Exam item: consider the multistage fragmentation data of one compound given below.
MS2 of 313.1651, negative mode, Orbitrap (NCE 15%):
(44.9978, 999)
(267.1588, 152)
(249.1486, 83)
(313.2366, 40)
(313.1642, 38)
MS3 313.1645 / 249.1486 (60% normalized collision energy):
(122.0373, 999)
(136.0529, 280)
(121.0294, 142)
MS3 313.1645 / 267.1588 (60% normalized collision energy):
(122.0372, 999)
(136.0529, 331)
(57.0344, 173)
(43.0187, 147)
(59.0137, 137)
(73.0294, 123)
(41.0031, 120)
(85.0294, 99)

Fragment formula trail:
C16H25O6-, minus CH4O3 gives C15H21O3-
C16H25O6-, minus CH2O2 gives C15H23O4-
- Precursor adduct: [M+HCOO]-
- From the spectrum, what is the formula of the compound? C15H24O4
- Structure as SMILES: C=C(C)C1CC(O)C(C)C12CC(O)C1(C)OC1C2O
